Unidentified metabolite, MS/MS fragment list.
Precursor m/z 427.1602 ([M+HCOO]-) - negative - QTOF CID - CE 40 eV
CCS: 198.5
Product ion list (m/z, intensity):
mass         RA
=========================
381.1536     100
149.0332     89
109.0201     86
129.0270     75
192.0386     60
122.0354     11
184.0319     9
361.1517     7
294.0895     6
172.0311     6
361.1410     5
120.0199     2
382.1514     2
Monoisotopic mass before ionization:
382.1617
Annotated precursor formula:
C19H22F3N4O4-
Which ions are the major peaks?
381.1536 C18H20F3N4O2-, 192.0386 C6H5F3N3O-, 149.0332 C5H4F3N2-, 129.0270 C5H3F2N2-, 122.0354 C5H4N3O-, 109.0201 C5H2FN2-
Assign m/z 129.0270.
C5H3F2N2-
List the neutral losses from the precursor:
CH2O2 (formic acid from the adduct) to 381.1536
Molecular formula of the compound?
C18H21F3N4O2
From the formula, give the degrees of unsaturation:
9
Substructure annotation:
amide, tertiary amine, benzene ring, morpholine, pyrazole, trifluoromethyl
Proposed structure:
n1(CC(F)(F)F)cc(C(=O)NCC(c2ccccc2)N2CCOCC2)cn1
